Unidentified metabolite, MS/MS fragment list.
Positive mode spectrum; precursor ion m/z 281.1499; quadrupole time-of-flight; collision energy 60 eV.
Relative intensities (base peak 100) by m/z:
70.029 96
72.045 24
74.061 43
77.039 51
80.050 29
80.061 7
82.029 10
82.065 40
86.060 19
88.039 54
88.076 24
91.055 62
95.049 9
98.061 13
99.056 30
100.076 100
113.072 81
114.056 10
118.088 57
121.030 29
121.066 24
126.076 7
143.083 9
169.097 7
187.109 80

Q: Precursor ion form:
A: [M+H]+
Q: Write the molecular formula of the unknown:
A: C14H20N2O4
Q: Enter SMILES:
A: O=C(NCCOc1ccccc1)N1CCOC(CO)C1
